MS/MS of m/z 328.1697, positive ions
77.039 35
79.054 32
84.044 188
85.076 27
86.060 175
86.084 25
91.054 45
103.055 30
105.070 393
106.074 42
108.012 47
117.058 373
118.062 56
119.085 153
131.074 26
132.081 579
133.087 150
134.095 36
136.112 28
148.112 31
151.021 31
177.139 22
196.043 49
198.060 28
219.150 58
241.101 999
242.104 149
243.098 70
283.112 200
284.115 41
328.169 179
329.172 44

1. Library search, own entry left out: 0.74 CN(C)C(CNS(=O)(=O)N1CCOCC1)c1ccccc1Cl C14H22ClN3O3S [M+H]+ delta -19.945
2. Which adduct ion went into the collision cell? [M+H]+
3. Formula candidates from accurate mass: C15H25N3O3S (+2.3 ppm), C17H26ClNO3 (+7.0 ppm), C20H25NOS (-10.0 ppm); 35 CHNOPSFCl formulas within 10 ppm
4. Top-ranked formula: C15H25N3O3S
5. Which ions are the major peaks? 241.101 C11H17N2O2S+; 132.081 C9H10N+; 105.070 C8H9+
6. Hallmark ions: 91.054 = benzyl/tropylium; 77.039 = phenyl
7. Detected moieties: tertiary amine; sulfonamide; benzene ring; morpholine
8. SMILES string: Cc1ccc(C(CNS(=O)(=O)N2CCOCC2)N(C)C)cc1
9. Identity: N-[2-(dimethylamino)-2-(4-methylphenyl)ethyl]morpholine-4-sulfonamide
10. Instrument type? Bruker timsTOF Pro 2
11. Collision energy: stepped 20/40/60 eV
12. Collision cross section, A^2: 177.1
